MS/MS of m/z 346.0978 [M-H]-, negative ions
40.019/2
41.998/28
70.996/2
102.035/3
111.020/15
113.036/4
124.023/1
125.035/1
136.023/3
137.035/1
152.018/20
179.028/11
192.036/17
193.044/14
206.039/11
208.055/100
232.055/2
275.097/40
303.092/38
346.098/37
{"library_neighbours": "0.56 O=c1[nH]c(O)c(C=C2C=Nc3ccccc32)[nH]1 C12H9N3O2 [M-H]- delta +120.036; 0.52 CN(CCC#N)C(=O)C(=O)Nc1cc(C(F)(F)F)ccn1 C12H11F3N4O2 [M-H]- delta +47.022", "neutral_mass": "347.1052", "candidate_formulas": "C13H19F2N5S2 (+0.2 ppm), C15H17N5O3S (-0.4 ppm), C10H17F4N5O2S (+3.4 ppm), C8H20ClFN7O3P (+3.7 ppm); 39 CHNOPSFCl formulas within 5 ppm", "formula": "C15H17N5O3S", "precursor_ion": "C15H16N5O3S-", "fragments": "303.092 C14H15N4O2S-; 275.097 C13H15N4OS-; 208.055 C9H10N3OS-; 111.020 C4H3N2O2-; 41.998 CNO-", "neutral_losses": "CHNO (isocyanic acid) to 303.092", "diagnostic_ions": "41.998 = cyanate", "groups": "imide, tertiary amine, urea, piperazine, thiophene, pyrimidine", "smiles": "Cc1sc2nc(CN3CCN4C(=O)NC(=O)C4C3)[nH]c(=O)c2c1C", "instrument": "Orbitrap ID-X, MSn scans merged into one pseudo-MS2", "collision_energy": "merged NCE 20/30/40/60"}
